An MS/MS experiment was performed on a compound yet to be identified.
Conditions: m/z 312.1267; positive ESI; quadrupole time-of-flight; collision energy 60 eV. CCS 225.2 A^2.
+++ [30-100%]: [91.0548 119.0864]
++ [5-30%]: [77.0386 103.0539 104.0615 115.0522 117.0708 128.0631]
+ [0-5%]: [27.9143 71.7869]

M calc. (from [M+H]+): 312.1267 - 1.0073 = 311.1194 Da
formula_candidates=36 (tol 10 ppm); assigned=C15H21NO4S; error=+0.9 ppm; rdbe=6
Breaking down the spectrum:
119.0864 C9H11+, loss of C6H11NO4S
117.0708 C9H9+, loss of C6H13NO4S
115.0522 C9H7+, loss of C6H15NO4S
104.0615 C8H8+, loss of C7H14NO4S
103.0539 C8H7+, loss of C7H15NO4S
91.0548 C7H7+, loss of C8H15NO4S; benzyl/tropylium
77.0386 C6H5+, loss of C9H17NO4S; phenyl
Note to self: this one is Cc1ccc(C)c(COC(=O)CN2CCS(=O)(=O)CC2)c1, C15H21NO4S.
